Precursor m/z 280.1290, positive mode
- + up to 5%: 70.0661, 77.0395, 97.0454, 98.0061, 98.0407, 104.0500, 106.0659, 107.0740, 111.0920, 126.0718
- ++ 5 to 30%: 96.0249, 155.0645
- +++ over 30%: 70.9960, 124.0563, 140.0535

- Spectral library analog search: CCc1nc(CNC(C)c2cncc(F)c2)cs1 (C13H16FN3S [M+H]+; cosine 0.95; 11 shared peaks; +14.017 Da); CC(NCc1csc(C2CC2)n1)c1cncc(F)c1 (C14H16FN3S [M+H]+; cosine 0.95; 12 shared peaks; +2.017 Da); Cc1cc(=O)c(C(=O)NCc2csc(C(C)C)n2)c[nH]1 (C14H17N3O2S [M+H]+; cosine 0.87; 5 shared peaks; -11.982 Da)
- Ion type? [M+H]+
- Which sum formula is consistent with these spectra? C14H18FN3S
- Main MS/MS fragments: 140.0535 C7H10NS+; 124.0563 C7H7FN+; 96.0249 C5H3FN+
- Identify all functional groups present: secondary amine; pyridine; thiazole; aryl fluoride
- Identify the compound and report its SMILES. CC(C)c1nc(CNC(C)c2cncc(F)c2)cs1
- Instrument: Bruker timsTOF Pro 2
- Collision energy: 40 eV
